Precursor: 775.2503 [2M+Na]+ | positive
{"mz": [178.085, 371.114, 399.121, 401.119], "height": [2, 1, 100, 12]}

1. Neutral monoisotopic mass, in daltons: 376.1302
2. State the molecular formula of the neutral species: C18H21ClN4O3
3. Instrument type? Bruker timsTOF Pro 2
4. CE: 20/40/60 eV combined
5. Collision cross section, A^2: 264.0
